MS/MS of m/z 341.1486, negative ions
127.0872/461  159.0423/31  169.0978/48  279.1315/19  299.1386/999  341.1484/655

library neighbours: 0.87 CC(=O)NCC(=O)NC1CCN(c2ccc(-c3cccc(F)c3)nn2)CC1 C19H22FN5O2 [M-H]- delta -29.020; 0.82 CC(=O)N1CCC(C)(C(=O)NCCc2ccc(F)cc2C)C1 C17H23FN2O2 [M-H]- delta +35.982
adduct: [M-H]-
formula: C17H21F3N2O2
fragments: 299.1386 C15H18F3N2O-; 169.0978 C8H13N2O2-; 127.0872 C6H11N2O-
rdbe: 7
smiles: CC(=O)N1CCCC(C(=O)NCc2ccc(C(F)(F)F)cc2C)C1
instrument: Bruker timsTOF Pro 2
collision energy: stepped 20/40/60 eV
ccs: 183.0
